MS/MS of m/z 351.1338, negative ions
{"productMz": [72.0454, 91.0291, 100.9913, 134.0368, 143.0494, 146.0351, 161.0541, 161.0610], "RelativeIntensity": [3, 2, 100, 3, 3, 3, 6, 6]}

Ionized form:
[M-H]-
Monoisotopic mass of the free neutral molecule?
352.1415
Formula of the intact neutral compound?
C15H21ClN6O2
For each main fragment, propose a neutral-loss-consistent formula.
146.0351 C7H4N3O-; 100.9913 C3H2ClN2-; 72.0454 C3H6NO-
What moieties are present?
amide; tertiary amine; morpholine; pyrazole; aryl chloride
Deduced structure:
CN1CCOC(CNC(=O)Cn2cc(Cl)cn2)C1c1ccnn1C
Record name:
2-(4-chloro-1H-pyrazol-1-yl)-N-{[(2S,3S)-4-methyl-3-(1-methyl-1H-pyrazol-5-yl)morpholin-2-yl]methyl}acetamide
MS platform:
Bruker timsTOF Pro 2
Which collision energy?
60 eV
CCS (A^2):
180.0
